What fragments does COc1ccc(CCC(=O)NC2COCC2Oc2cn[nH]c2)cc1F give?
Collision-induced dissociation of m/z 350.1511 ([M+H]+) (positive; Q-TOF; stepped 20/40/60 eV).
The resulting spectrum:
(77.039,0.03), (85.040,0.07), (86.061,0.02), (97.041,0.02), (105.034,0.04), (107.061,0.03), (109.044,0.02), (123.056,0.04), (126.067,0.03), (135.056,0.07), (139.056,1.00), (143.082,0.04), (152.083,0.02), (153.069,0.08), (170.093,0.88), (250.124,0.04), (332.142,0.05), (350.151,0.70)
Collision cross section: 172.9
